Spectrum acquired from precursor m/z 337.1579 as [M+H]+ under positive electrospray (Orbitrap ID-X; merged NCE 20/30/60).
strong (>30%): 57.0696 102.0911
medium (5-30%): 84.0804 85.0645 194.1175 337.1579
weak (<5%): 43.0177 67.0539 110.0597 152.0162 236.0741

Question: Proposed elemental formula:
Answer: C17H24N2O3S
Question: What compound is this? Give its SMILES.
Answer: CC(C)(C)C(=O)NC(=S)Nc1ccc(OCC2CCCO2)cc1
